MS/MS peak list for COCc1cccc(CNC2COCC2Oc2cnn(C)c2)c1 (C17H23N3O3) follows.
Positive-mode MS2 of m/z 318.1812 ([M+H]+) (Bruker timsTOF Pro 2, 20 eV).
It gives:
'105.070': 76 <C8H9+>
'110.060': 3 <C6H8NO+>
'135.081': 100 <C9H11O+>
'146.097': 14 <C10H12N+>
'188.108': 3 <C12H14NO+>
'194.093': 2 <C9H12N3O2+>
'201.103': 22
'203.117': 2
'227.118': 2 <C14H15N2O+>
'269.129': 3 <C16H17N2O2+>
'286.156': 25 <C16H20N3O2+>
'318.182': 55 <C17H24N3O3+>
